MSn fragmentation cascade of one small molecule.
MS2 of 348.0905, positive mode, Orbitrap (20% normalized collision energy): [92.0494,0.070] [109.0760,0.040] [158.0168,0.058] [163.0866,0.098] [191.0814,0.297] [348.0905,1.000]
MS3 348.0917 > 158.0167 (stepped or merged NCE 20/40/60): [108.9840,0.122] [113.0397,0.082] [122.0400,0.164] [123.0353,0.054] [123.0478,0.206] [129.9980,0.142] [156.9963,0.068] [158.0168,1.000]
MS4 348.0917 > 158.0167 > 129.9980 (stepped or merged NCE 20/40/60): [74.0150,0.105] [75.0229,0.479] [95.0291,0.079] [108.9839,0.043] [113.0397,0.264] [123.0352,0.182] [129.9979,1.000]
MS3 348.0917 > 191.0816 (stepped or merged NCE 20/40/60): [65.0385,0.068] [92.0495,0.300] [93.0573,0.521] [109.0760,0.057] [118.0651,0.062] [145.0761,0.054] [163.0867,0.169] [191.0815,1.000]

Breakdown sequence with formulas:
C17H16ClFN3O2+ -(C10H10N2O2)-> C7H6ClFN+ -(CH2N)-> C6H4ClF+
C17H16ClFN3O2+ -(C7H5ClFN)-> C10H11N2O2+
- Ionized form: [M+H]+
- Which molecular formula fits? C17H15ClFN3O2
- Compound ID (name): EiM08-09420
- Identify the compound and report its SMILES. c1cncc(CNC(=O)C2CC(=O)N(c3ccc(Cl)c(F)c3)C2)c1
